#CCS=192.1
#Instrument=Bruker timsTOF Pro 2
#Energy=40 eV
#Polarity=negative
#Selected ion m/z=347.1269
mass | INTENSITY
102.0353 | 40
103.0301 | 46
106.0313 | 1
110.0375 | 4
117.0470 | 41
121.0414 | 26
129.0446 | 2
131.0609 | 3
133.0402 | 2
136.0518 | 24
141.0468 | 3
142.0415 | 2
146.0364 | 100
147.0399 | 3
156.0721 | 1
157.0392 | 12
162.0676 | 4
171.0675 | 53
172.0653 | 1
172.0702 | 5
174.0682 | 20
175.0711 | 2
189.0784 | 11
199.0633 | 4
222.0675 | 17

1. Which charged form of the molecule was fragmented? [M-H]-
2. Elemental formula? C18H16N6O2
3. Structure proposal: c1cc(C#N)ccc1NCC(=O)NCCc1noc(-c2ccccn2)n1
